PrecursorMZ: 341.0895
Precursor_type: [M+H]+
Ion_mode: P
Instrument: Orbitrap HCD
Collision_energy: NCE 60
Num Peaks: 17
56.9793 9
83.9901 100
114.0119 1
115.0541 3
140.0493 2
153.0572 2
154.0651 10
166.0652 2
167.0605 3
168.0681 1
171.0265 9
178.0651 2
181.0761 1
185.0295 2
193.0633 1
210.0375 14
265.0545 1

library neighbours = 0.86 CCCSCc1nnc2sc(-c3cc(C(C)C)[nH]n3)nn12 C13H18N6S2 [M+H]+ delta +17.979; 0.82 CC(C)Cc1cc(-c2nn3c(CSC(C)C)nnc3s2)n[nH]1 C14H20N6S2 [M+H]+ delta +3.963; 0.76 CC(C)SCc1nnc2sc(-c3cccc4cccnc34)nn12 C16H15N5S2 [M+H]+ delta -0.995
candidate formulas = C17H16N4S2 (+1.7 ppm), C7H14F5N6O2P (-4.1 ppm), C15H13N6O2P (-4.5 ppm); 49 CHNOPSFCl formulas within 5 ppm
formula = C17H16N4S2
fragments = 56.9793 C2HS+
smiles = CCCSCc1nnc2sc(-c3cccc4ccccc34)nn12
